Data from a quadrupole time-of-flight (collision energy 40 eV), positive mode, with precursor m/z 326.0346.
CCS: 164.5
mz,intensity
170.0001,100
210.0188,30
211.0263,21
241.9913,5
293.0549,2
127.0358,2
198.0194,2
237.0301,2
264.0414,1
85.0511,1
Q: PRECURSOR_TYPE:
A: [M+H]+
Q: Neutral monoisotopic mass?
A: 325.0267
Q: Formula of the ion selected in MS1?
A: C12H10F2N5S2+
Q: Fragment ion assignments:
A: 241.9913 C10H6F2NS2+; 211.0263 C10H7F2NS+; 210.0188 C10H6F2NS+
Q: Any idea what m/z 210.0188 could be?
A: C10H6F2NS+
Q: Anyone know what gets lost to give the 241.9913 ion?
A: C2H4N4
Q: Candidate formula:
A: C12H9F2N5S2
Q: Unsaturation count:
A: 10
Q: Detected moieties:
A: thioether, benzene ring, thiazole, aryl fluoride
Q: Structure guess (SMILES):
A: Nc1nnc(SCc2nc(-c3c(F)cccc3F)cs2)[nH]1
